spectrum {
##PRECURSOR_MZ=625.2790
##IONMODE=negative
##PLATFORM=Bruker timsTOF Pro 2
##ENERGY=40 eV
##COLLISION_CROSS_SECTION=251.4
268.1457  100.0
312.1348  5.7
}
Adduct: [2M-H]-
Predicted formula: C17H19N3O3
Formula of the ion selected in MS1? C34H37N6O6-
For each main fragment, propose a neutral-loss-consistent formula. 312.1348 C17H18N3O3-, 268.1457 C16H18N3O-
Give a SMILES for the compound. C1(C(=O)NC(C(=O)O)c2ccnn2C)CCc2ccccc2C1
